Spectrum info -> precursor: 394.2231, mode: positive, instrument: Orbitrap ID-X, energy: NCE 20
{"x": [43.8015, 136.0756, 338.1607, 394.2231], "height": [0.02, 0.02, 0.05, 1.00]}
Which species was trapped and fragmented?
[M+H]+
Neutral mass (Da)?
393.2165
Neutral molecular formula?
C22H27N5O2
Compound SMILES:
CCC(C)n1ncn(-c2ccc(N3CCN(c4ccc(O)cc4)CC3)cc2)c1=O
